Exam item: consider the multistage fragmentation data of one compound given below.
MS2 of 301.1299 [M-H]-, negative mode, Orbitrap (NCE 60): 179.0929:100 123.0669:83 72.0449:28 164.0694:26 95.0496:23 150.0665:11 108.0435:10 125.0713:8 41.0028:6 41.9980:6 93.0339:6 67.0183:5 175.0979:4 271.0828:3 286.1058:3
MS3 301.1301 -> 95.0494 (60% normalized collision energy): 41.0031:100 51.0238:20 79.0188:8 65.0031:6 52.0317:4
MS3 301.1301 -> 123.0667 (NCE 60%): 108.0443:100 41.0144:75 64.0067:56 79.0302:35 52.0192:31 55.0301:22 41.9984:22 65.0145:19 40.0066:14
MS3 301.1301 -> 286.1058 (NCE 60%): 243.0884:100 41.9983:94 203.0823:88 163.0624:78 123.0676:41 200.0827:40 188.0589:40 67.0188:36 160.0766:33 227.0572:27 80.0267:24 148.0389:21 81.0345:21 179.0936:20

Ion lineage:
C15H17N4O3- -(C9H10N4O2)-> C6H7O-
C15H17N4O3- -(C10H10O3)-> C5H7N4-
C15H17N4O3- -(CH3)-> C14H14N4O3-
formula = C15H18N4O3
smiles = Cc1cc(C(=O)Nc2nn(C)c3c2CC(C)C(=O)N3)c(C)o1
